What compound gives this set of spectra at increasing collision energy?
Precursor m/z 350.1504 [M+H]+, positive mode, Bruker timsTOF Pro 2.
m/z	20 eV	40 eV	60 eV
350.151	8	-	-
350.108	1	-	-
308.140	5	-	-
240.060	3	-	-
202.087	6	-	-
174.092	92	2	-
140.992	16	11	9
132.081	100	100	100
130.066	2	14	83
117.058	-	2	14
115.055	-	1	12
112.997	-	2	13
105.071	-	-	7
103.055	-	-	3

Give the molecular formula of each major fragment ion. 174.092 C11H12NO+, 132.081 C9H10N+, 130.066 C9H8N+, 117.058 C8H7N+, 115.055 C9H7+. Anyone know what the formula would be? C20H19N3O3. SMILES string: c1(-c2noc(C3Cc4ccccc4CN3C(C)=O)n2)cccc(OC)c1.
